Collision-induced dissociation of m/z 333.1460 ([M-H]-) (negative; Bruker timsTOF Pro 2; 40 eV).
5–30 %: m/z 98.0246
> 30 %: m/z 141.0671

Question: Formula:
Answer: C17H22N2O5
Question: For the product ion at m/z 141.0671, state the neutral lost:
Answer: C11H12O3
Question: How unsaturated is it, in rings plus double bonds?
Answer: 8
Question: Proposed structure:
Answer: CN1CC(C(=O)NCc2ccc(OCCCC(=O)O)cc2)CC1=O
